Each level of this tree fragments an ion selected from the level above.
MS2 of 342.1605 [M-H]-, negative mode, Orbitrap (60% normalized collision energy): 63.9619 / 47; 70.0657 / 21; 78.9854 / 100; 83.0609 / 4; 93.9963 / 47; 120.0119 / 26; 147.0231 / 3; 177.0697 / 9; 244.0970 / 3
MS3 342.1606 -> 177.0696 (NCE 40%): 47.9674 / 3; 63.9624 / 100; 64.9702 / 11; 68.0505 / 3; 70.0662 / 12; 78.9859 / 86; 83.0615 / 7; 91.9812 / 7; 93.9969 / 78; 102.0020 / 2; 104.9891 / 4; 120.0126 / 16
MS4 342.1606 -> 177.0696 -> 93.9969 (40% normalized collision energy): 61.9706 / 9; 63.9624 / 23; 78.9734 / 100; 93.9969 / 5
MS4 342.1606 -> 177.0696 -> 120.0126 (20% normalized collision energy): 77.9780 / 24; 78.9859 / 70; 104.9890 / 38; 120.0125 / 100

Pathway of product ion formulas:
C14H24N5O3S- -(C8H11N3O)-> C6H13N2O2S- -(C5H9N)-> CH4NO2S-
C14H24N5O3S- -(C8H11N3O)-> C6H13N2O2S- -(C3H7N)-> C3H6NO2S-
- MolecularFormula: C14H25N5O3S
- Report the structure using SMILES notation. c1(C)c(NC(=O)N2CCCN(S(C)(=O)=O)CC2)c(C)nn1CC
